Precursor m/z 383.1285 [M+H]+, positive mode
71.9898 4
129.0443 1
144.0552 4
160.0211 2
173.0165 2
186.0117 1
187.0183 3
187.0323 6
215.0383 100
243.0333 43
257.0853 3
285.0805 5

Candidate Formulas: C18H18N6O2S (+0.1 ppm), C16H12F2N10 (-0.6 ppm), C17H20ClFN4O3 (+1.1 ppm), C11H20F5N4O3P (+5.0 ppm); 69 CHNOPSFCl formulas within 5 ppm
Formula: C18H18N6O2S
Fragments: 285.0805 C14H13N4OS+, 257.0853 C13H13N4S+, 243.0333 C11H7N4OS+, 215.0383 C10H7N4S+, 71.9898 C2H2NS+
Rdbe: 13
Groups: amide, thioether, benzene ring, indole
Smiles: n1nc2c3ccccc3n(C(C)C)c2nc1SCC(=O)Nc1cc(C)on1
Instrument: Orbitrap ID-X
Collision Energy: NCE 60%
